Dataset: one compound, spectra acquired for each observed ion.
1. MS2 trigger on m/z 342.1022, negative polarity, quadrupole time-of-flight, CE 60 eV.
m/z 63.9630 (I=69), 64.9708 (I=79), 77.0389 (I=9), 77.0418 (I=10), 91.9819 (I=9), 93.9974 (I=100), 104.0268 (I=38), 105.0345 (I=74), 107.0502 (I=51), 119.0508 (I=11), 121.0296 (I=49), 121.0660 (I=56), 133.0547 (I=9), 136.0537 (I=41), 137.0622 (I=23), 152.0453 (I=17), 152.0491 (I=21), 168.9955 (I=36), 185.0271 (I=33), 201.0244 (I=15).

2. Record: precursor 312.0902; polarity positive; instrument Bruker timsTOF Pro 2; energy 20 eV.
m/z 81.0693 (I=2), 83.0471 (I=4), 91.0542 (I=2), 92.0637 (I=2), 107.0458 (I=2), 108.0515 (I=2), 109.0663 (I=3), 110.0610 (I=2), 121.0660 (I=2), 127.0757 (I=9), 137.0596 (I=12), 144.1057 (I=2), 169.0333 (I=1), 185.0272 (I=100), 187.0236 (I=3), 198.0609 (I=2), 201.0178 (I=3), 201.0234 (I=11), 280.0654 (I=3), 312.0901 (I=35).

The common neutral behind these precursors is 343.1095 from 342.1022 as [M-H]-; 343.1091 from 312.0902 as [M+H-CH3OH]+.
formula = C15H21NO6S
fragments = from the [M-H]- precursor, 121.0660 C8H9O-, 105.0345 C7H5O-, 93.9974 CH4NO2S-, 64.9708 HO2S-, 63.9630 O2S-
smiles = COCc1ccc(OC)c(S(=O)(=O)N(C)C2CC(C(=O)O)C2)c1
